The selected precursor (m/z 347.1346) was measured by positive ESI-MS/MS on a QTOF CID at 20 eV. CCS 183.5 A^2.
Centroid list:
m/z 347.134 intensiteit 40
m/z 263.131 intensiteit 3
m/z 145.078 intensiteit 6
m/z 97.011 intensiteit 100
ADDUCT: [M+H]+
FORMULA: C17H19FN4OS
RDBE: 10
GROUPS: amide; tertiary amine; nitrile; pyrrolidine; thiophene
SMILES: Cn1cc(C#N)cc1C(=O)NCC1CC(F)CN1Cc1cccs1
